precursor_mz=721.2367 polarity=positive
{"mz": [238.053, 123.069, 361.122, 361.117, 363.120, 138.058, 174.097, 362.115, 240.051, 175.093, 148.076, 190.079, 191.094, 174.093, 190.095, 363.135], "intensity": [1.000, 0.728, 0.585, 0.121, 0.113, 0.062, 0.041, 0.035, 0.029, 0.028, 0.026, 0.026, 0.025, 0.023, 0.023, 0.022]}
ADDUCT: [2M+H]+
FORMULA: C18H20N2O4S
FRAGMENTS: 238.053 C11H12NO3S+
GROUPS: amide, methoxy, aniline nitrogen, sulfonamide, benzene ring
SMILES: c1(NS(=O)(=O)c2ccc3c(c2)CCCN3C(C)=O)ccccc1OC
NAME: 1-acetyl-N-(2-methoxyphenyl)-1,2,3,4-tetrahydroquinoline-6-sulfonamide
INSTRUMENT: Bruker timsTOF Pro 2
COLLISION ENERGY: 40 eV
CCS: 263.9
